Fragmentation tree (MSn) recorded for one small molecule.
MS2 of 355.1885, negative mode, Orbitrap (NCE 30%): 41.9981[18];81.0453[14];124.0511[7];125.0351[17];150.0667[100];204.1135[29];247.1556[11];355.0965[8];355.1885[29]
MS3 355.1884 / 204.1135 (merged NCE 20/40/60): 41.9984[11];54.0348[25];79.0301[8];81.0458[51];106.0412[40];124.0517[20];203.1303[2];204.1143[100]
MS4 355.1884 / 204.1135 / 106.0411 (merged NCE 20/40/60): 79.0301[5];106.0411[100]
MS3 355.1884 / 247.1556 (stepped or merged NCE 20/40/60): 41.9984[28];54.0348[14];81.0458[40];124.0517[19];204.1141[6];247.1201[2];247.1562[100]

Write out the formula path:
C18H23N6O2-, minus C7H9N3O gives C11H14N3O-, minus C6H10O gives C5H4N3-
C18H23N6O2-, minus C5H4N2O gives C13H19N4O-
Q: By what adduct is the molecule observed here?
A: [M-H]-
Q: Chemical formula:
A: C18H24N6O2
Q: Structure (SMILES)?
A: Cc1cn[nH]c1C(=O)N1CCN(C(=O)c2[nH]ncc2C)C2CCCCC21
